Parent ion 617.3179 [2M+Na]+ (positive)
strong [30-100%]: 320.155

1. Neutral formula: C15H21F2N3O
2. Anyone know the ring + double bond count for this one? 6
3. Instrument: Bruker timsTOF Pro 2
4. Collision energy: 60 eV
5. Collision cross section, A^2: 267.1
